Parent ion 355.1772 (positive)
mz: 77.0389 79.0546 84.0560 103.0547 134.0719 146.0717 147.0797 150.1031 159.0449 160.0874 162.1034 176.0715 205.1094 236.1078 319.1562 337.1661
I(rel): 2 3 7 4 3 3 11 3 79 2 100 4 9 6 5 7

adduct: [M+H]+
formula: C19H22N4O3
fragments: 337.1661 C19H21N4O2+; 319.1562 C19H19N4O+; 236.1078 C16H14NO+; 205.1094 C10H13N4O+; 162.1034 C9H12N3+; 159.0449 C10H7O2+; 103.0547 C8H7+; 84.0560 C3H6N3+
groups: amide, alcohol, benzene ring, furan
smiles: Cc1ccc2oc(C(=O)NCC3CC(c4nncn4C)CC3O)cc2c1
instrument: Bruker timsTOF Pro 2
collision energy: 40 eV
ccs: 190.1
